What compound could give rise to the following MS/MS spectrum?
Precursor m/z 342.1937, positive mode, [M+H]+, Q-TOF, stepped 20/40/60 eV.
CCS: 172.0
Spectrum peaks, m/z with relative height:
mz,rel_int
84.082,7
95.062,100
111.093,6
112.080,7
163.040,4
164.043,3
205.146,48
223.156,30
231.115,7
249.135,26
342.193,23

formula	C18H23N5O2
smiles	Cc1cc(CNC(=O)C2CCCN(C(=O)Nc3ccccc3)C2)[nH]n1
